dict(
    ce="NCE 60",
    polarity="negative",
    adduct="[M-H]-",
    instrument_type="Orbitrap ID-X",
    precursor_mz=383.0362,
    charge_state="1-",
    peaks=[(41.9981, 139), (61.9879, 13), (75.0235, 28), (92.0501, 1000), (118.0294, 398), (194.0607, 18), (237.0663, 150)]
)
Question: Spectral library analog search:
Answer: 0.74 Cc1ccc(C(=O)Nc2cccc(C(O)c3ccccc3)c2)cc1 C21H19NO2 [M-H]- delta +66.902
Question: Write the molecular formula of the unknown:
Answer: C20H14Cl2N2O2
Question: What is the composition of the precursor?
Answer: C20H13Cl2N2O2-
Question: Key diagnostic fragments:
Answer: 41.9981 = cyanate
Question: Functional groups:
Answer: amide, benzene ring, aryl chloride
Question: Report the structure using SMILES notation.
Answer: O=C(Nc1ccccc1)c1ccc(NC(=O)c2ccc(Cl)cc2Cl)cc1
